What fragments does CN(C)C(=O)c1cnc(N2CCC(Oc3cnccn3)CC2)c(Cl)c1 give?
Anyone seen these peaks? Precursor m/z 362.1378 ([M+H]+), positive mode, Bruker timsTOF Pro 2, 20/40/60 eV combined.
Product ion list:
[111.9956] 0.035 C5H3ClN+; [139.9905] 0.031 C6H3ClNO+; [167.0013] 0.041 C7H4ClN2O+; [169.0174] 0.180 C7H6ClN2O+; [183.0332] 0.040 C8H8ClN2O+; [195.0324] 0.026 C9H8ClN2O+; [212.0593] 1.000 C9H11ClN3O+; [238.0749] 0.100 C11H13ClN3O+; [266.1062] 0.722 C13H17ClN3O+; [317.0810] 0.022 C15H14ClN4O2+
